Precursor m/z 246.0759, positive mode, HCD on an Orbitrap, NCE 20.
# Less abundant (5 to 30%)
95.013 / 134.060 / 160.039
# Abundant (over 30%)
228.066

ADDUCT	[M+H]+
NEUTRAL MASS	245.0688
FORMULA	C13H11NO4
PRECURSOR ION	C13H12NO4+
FRAGMENTS	228.066 C13H10NO3+, 160.039 C9H6NO2+, 134.060 C8H8NO+, 95.013 C5H3O2+
GROUPS	carboxylic acid; amide; benzene ring; furan
SMILES	Cc1cccc(C(=O)O)c1NC(=O)c1ccco1
